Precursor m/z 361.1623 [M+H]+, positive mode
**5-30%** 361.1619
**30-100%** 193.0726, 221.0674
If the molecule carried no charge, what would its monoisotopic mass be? 360.1546. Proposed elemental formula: C16H20N6O4. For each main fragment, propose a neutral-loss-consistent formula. 221.0674 C9H9N4O3+; 193.0726 C8H9N4O2+. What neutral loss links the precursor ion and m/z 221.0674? C7H12N2O. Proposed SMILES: Cn1cnc2c1c(=O)n(CC(=O)NC1CCN(C3CC3)C1=O)c(=O)n2C. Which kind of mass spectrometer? Bruker timsTOF Pro 2. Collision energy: 20 eV. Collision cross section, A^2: 181.4.
